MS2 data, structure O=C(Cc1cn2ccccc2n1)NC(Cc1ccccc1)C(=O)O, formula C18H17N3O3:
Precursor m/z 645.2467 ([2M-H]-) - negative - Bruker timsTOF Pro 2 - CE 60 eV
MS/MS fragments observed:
strong (>30%): 164.072 [C9H10NO2-]
medium (5-30%): 147.045 [C9H7O2-]
weak (<5%): 131.063 [C8H7N2-]
